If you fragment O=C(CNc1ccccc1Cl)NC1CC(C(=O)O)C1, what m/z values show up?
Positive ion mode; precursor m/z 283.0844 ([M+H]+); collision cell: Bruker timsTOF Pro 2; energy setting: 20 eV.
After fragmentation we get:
"98.0605","0.091" C5H8NO+
"116.0710","0.177" C5H10NO2+
"126.0553","0.042" C6H8NO2+
"140.0265","1.000" C7H7ClN+
"265.0742","0.195" C13H14ClN2O2+
"283.0849","0.047" C13H16ClN2O3+
